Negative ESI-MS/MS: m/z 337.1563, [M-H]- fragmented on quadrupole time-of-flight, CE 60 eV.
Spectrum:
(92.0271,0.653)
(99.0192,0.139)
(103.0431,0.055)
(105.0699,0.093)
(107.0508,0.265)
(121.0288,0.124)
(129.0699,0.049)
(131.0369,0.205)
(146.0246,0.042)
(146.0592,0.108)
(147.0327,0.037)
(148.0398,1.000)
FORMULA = C20H22N2O3
SMILES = COc1cccc(C(=O)NCC(=O)NC2(C)Cc3ccccc3C2)c1
